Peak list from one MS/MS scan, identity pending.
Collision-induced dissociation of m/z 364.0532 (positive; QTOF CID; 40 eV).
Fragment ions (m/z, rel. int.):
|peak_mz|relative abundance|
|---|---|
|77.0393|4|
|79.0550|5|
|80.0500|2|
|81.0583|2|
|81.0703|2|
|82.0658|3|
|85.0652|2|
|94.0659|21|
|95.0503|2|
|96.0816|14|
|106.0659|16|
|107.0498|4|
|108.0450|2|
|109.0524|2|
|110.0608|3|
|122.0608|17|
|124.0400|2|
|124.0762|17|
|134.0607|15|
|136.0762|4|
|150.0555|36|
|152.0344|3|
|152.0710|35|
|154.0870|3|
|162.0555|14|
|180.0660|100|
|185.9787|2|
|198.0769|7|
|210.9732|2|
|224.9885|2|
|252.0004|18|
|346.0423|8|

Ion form [M+H]+; neutral M computed as 364.0532 - 1.0073 = 363.0459.
Of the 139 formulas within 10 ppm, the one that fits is C16H14ClN3O3S (+4.1 ppm, RDBE 11).
Which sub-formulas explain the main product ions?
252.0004 C10H7ClN3OS+, loss of C6H8O2
180.0660 C9H10NO3+, loss of C7H5ClN2S
152.0710 C8H10NO2+, loss of C8H5ClN2OS
150.0555 C8H8NO2+, loss of C8H7ClN2OS
124.0762 C7H10NO+, loss of C9H5ClN2O2S
122.0608 C7H8NO+, loss of C9H7ClN2O2S
94.0659 C6H8N+, loss of C10H7ClN2O3S
Q: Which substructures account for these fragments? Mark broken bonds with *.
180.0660 *C(=O)c1coc(C2CCOCC2)n1
152.0710 *c1coc(C2CCOCC2)n1
150.0555 *c1coc(C2CCOCC2)n1
Record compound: N-(6-chloro-1,3-benzothiazol-2-yl)-2-(oxan-4-yl)-1,3-oxazole-4-carboxamide [C16H14ClN3O3S] O=C(Nc1nc2ccc(Cl)cc2s1)c1coc(C2CCOCC2)n1
